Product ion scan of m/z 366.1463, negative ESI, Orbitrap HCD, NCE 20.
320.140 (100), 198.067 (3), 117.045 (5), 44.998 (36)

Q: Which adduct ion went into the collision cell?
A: [M+HCOO]-
Q: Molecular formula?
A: C19H19N3O2
Q: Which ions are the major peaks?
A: 320.140 C19H18N3O2-; 198.067 C11H8N3O-; 117.045 C7H5N2-
Q: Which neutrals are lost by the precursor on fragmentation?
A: CH2O2 (formic acid from the adduct) to 320.140
Q: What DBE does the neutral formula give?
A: 12
Q: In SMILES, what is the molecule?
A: O=C(Cn1cnc2ccccc21)NCC1Cc2ccccc2CO1
